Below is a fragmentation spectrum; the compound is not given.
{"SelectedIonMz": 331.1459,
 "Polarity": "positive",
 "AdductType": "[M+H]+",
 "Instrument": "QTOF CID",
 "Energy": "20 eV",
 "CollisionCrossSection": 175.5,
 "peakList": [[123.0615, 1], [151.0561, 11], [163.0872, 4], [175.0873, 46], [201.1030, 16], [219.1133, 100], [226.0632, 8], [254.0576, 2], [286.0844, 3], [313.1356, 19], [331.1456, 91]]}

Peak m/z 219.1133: C12H15N2O2+
Give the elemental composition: C18H19FN2O3
Ring/double-bond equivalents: 10
Deduced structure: CCn1c(=O)n(CC(O)COc2ccc(F)cc2)c2ccccc21
